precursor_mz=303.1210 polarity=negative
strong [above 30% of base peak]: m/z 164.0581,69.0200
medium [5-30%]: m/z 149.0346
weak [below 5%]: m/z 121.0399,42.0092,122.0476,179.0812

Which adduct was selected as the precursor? [M-H]-. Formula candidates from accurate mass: C13H16N6O3 (-0.4 ppm), C12H24Cl2F2N2 (-0.6 ppm), C8H19F3N6OS (-3.4 ppm), C8H16F4N6O2 (+3.9 ppm), C10H22F2N2O4S (+4.7 ppm); 20 CHNOPSFCl formulas within 5 ppm. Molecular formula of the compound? C13H16N6O3. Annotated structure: COc1ccc(NC(C)=O)cc1NC(=O)CCn1cnnn1. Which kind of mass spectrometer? Orbitrap ID-X. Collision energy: NCE 60%.
